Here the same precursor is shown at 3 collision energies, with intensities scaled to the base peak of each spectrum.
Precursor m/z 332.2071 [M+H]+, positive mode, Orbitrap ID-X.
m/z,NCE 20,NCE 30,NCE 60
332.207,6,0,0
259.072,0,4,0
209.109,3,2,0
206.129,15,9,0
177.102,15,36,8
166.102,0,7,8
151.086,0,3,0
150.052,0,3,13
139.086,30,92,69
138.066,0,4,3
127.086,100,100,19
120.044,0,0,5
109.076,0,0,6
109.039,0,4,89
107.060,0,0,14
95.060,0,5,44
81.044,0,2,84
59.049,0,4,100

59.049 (C3H7O+) becomes the base peak at high energy, while 127.086 (C6H11N2O+) holds that role at low energy.
1. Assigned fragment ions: 206.129 C11H16N3O+; 139.086 C7H11N2O+; 127.086 C6H11N2O+; 109.039 C5H5N2O+; 107.060 C6H7N2+; 95.060 C5H7N2+; 81.044 C4H5N2+; 59.049 C3H7O+
2. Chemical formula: C17H25N5O2
3. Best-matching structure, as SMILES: COCCn1cc(CNC(=O)c2cnn(C3CCCC3)c2C)cn1
